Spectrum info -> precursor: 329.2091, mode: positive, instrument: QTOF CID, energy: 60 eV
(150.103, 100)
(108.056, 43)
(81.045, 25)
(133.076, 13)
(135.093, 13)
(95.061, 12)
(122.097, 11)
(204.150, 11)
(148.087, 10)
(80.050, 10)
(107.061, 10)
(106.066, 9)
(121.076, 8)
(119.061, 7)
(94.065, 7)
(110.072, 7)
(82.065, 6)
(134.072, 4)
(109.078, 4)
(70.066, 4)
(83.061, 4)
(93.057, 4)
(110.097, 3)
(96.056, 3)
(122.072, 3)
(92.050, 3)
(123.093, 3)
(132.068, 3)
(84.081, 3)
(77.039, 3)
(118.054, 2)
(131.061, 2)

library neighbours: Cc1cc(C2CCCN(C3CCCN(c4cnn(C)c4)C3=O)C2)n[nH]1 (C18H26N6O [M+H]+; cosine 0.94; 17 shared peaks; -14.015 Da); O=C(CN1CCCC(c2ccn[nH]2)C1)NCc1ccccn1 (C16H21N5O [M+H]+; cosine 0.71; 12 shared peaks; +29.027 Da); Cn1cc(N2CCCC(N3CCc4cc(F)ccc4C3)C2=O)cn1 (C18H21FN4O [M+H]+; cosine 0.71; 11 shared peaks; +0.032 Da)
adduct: [M+H]+
candidate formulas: C17H24N6O (+2.0 ppm), C11H26F2N6O3 (-4.9 ppm), C14H30F2N2O2S (+6.8 ppm); 25 CHNOPSFCl formulas within 10 ppm
formula: C17H24N6O
groups: lactam, tertiary amine, piperidine, pyrazole
smiles: Cn1cc(N2CCCC(N3CCCC(c4ccn[nH]4)C3)C2=O)cn1
